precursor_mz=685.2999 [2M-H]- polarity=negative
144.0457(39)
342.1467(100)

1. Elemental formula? C18H21N3O4
2. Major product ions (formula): 342.1467 C18H20N3O4-, 144.0457 C9H6NO-
3. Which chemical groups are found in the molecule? amide, methoxy, benzene ring, pyridine, pyrrolidine
4. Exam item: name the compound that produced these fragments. 2-(methoxymethyl)-N-methyl-1-(4-oxo-1,4-dihydroquinoline-2-carbonyl)pyrrolidine-2-carboxamide
5. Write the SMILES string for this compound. CNC(=O)C1(COC)CCCN1C(=O)c1cc(=O)c2ccccc2[nH]1
6. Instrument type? Bruker timsTOF Pro 2
7. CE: 20/40/60 eV combined
8. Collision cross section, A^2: 262.8
